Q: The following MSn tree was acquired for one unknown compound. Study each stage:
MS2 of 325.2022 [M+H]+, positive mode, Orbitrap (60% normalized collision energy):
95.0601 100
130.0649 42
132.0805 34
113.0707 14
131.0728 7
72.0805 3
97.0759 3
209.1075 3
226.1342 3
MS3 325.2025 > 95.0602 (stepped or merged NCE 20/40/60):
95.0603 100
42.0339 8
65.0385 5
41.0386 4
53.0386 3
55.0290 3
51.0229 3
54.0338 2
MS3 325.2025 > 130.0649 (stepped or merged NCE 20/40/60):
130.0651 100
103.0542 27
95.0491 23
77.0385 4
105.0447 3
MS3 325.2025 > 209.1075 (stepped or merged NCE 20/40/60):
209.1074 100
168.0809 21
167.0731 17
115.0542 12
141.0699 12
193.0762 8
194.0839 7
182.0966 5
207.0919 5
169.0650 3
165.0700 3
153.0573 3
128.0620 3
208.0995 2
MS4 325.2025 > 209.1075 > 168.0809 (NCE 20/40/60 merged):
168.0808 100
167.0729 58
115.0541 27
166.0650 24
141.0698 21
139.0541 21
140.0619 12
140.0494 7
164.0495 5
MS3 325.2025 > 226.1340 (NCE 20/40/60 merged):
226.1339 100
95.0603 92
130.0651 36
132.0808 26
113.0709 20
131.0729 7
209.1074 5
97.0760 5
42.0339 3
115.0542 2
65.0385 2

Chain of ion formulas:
C19H25N4O+ -(C14H18N2O)-> C5H7N2+
C19H25N4O+ -(C10H17N3O)-> C9H8N+
C19H25N4O+ -(C5H12N2O)-> C14H13N2+ -(C2H3N)-> C12H10N+
C19H25N4O+ -(C5H9NO)-> C14H16N3+
formula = C19H24N4O
smiles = Cc1cc(CN2Cc3ccccc3CC2C(=O)N2CCCC2)n[nH]1
